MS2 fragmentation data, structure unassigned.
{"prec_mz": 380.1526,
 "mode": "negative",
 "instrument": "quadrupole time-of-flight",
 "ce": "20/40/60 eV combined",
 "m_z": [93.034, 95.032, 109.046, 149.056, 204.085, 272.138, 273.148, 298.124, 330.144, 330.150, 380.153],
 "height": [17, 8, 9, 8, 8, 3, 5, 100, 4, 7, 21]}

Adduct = [M+HCOO]-
Formula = C18H22FNO4
Smiles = CC1CCN(C(=O)C2=CC(O)C(O)C(O)C2)C1c1cccc(F)c1
Name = (1R,2S,3R)-5-[2-(3-fluorophenyl)-3-methylpyrrolidine-1-carbonyl]cyclohex-4-ene-1,2,3-triol
